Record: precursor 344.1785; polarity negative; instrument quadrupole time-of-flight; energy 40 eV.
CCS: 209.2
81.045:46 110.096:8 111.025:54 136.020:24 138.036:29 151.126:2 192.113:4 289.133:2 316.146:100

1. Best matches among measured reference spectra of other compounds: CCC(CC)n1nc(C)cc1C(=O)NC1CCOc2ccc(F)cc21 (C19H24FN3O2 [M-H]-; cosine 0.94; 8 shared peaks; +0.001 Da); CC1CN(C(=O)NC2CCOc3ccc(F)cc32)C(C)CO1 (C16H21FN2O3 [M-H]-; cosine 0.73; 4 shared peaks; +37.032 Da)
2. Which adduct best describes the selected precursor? [M-H]-
3. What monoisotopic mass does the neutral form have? 345.1853
4. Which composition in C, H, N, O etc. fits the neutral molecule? C19H24FN3O2
5. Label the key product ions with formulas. 316.146 C17H19FN3O2-, 138.036 C7H5FNO-, 136.020 C7H3FNO-, 111.025 C9H3-, 81.045 C4H5N2-
6. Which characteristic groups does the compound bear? amide; benzene ring; pyrazole; aryl fluoride
7. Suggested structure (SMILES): CCC(CC)n1nc(C)cc1C(=O)NC1CCOc2c(F)cccc21
